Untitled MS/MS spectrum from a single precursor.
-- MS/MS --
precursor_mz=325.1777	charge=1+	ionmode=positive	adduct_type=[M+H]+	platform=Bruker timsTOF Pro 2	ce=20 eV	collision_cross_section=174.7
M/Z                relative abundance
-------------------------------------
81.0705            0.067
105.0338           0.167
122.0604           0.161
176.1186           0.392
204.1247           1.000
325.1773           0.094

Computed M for [M+H]+: 325.1777 - 1.0073 = 324.1704
34 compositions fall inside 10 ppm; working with C17H20N6O (+1.7 ppm; RDBE 11).
Fragment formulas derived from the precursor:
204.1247 C10H14N5+, loss of C7H7NO
122.0604 C7H8NO+, loss of C10H13N5
105.0338 C7H5O+, loss of C10H16N6; benzoyl
Fragment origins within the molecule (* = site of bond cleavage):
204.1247 *C1(c2nnn(CCCC#N)n2)CCCC1
122.0604 *NC(=O)c1ccccc1
105.0338 *C(=O)c1ccccc1
Assigned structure N#CCCCn1nnc(C2(NC(=O)c3ccccc3)CCCC2)n1; molecular formula C17H20N6O.
Isomers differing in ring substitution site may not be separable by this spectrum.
